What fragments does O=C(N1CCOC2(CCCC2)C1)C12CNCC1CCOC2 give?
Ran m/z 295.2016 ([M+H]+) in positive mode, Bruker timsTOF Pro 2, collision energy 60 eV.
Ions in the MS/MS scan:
Intense, over 30%	82.0655 [C5H8N+],97.0656 [C6H9O+],79.0546 [C6H7+],68.0502 [C4H6N+],81.0705 [C6H9+],77.0392 [C6H5+],94.0658 [C6H8N+],67.0547 [C5H7+]
